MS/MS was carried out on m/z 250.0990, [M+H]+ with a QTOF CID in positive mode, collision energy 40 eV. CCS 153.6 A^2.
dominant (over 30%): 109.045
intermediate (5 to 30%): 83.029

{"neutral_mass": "249.0914", "precursor_ion": "C12H13FN3O2+", "fragments": "109.045 C7H6F+", "diagnostic_ions": "109.045 = fluorobenzyl", "formula": "C12H12FN3O2", "groups": "carboxylic acid, benzene ring, aryl fluoride", "smiles": "CCc1c(C(=O)O)nnn1Cc1ccc(F)cc1"}
